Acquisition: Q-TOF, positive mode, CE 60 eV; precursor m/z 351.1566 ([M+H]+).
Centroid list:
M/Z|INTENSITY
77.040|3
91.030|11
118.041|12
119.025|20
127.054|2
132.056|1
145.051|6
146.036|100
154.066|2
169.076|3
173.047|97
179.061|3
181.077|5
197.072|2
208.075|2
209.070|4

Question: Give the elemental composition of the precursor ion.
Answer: C18H19N6O2+
Question: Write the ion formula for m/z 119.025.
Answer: C6H3N2O+
Question: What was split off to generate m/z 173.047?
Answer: C10H14N2O
Question: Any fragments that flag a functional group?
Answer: 77.040 = phenyl
Question: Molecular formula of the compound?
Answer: C18H18N6O2
Question: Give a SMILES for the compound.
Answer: CCNC(=O)c1ccc(C)c(NC(=O)c2ccc(-n3cncn3)nc2)c1
